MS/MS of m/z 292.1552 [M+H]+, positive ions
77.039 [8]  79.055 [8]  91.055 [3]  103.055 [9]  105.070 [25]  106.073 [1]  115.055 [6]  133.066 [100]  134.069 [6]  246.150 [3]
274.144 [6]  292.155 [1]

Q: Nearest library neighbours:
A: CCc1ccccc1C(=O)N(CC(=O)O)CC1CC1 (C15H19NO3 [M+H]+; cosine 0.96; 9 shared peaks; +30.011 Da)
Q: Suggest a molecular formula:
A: C16H21NO4
Q: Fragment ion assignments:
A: 133.066 C9H9O+; 105.070 C8H9+; 103.055 C8H7+
Q: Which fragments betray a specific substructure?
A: 91.055 = benzyl/tropylium, 77.039 = phenyl
Q: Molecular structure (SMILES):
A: CCc1ccccc1C(=O)NCC1(C(=O)O)CCOCC1
Q: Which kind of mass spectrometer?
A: Bruker timsTOF Pro 2
Q: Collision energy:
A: 20/40/60 eV combined
